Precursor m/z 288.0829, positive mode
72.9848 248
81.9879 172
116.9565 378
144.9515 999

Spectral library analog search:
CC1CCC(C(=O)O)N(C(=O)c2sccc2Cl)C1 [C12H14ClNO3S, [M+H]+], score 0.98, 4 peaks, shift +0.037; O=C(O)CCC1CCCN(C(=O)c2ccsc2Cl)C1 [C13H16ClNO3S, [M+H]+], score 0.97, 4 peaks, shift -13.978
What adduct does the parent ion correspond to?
[M+H]+
Write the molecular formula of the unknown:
C13H18ClNO2S
What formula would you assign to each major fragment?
144.9515 C5H2ClOS+, 116.9565 C4H2ClS+, 81.9879 C4H2S+
SMILES:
CC1(C)CC(O)CCN(C(=O)c2ccsc2Cl)C1
Instrument:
Bruker timsTOF Pro 2
CE:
60 eV
Collision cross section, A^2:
160.0
